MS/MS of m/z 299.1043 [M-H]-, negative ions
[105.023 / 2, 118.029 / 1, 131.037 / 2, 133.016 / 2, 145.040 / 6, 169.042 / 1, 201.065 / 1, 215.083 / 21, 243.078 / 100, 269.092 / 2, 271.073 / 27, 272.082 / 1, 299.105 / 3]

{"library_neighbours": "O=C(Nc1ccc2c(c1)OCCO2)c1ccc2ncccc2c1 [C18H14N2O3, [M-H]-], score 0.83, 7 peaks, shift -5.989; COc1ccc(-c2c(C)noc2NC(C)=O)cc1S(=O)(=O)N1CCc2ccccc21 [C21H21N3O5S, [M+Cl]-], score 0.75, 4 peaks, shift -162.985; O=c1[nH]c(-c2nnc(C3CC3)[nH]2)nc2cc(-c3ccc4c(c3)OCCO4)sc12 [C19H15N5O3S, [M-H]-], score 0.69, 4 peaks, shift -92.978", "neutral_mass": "300.1110", "candidate_formulas": "C16H16N2O4 (+1.9 ppm), C12H20F3O3P (+4.5 ppm), C14H21FN2S2 (-4.8 ppm), C16H19ClF2O (+7.8 ppm), C7H15F3N8S (+7.8 ppm); 42 CHNOPSFCl formulas within 10 ppm", "formula": "C16H16N2O4", "neutral_losses": "C2H4 (ethylene) to 271.073", "smiles": "O=C(OCC1CC1)c1cc(-c2ccc3c(c2)OCCO3)n[nH]1", "name": "cyclopropylmethyl 3-(2,3-dihydro-1,4-benzodioxin-6-yl)-1H-pyrazole-5-carboxylate", "instrument": "Bruker timsTOF Pro 2", "collision_energy": "40 eV"}
